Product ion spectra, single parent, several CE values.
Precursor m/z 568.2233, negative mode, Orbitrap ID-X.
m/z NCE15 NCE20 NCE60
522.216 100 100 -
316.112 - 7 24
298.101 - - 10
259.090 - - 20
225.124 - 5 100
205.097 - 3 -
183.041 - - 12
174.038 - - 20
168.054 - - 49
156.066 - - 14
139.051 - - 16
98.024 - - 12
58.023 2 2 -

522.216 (C27H32N5O4S-) is most intense at low collision energy but is overtaken by 225.124 (C11H17N2O3-) at high collision energy.
Question: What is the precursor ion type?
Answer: [M+HCOO]-
Question: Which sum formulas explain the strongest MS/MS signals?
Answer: 522.216 C27H32N5O4S-, 316.112 C16H18N3O2S-, 298.101 C16H16N3OS-, 259.090 C14H15N2OS-, 225.124 C11H17N2O3-, 174.038 C10H8NS-, 156.066 C7H10NO3-, 139.051 C6H7N2O2-
Question: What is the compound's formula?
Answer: C27H33N5O4S
Question: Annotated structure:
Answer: C1C(O)CC(C(=O)NCc2ccc(-c3scnc3C)cc2)N1C(=O)C(NC(=O)C1(C#N)CC1)C(C)(C)C
